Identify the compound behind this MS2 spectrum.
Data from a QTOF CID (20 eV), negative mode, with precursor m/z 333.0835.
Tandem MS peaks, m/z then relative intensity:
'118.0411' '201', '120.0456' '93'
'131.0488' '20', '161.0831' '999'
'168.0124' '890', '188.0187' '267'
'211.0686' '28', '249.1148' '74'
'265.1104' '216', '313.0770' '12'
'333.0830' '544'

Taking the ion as [M-H]-, the neutral mass is 333.0835 + 1.0073 = 334.0908 Da.
Of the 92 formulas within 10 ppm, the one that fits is C15H15FN4O2S (+2.4 ppm, RDBE 10).
Identify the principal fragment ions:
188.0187 C7H7FNO2S-, loss of C8H7N3
168.0124 C7H6NO2S-, loss of C8H8FN3
161.0831 C8H9N4-, loss of C7H5FO2S
118.0411 C6H4N3-, loss of C9H10FNO2S
Bond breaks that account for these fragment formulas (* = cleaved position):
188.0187 *NS(=O)(=O)Cc1ccccc1F
168.0124 *NS(=O)(=O)Cc1ccccc1*
161.0831 *NCCNc1ncccc1C#N
118.0411 *Nc1ncccc1C#N
Spectrum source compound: N#Cc1cccnc1NCCNS(=O)(=O)Cc1ccccc1F, C15H15FN4O2S.
